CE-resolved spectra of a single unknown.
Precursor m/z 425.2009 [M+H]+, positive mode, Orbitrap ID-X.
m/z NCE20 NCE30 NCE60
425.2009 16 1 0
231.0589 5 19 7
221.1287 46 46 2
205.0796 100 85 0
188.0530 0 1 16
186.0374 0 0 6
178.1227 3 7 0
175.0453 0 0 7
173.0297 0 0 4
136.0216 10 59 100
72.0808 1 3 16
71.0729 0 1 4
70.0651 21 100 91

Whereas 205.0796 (C11H13N2S+) is the most intense fragment under gentle conditions, 136.0216 (C7H6NS+) prevails under harsh ones.
- Annotate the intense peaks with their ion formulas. 231.0589 C12H11N2OS+; 221.1287 C12H17N2O2+; 205.0796 C11H13N2S+; 188.0530 C11H10NS+; 136.0216 C7H6NS+; 72.0808 C4H10N+; 70.0651 C4H8N+
- Chemical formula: C23H28N4O2S
- What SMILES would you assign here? CN(C)CCOc1cccc(CNC(=O)N2CCCC2c2nc3ccccc3s2)c1
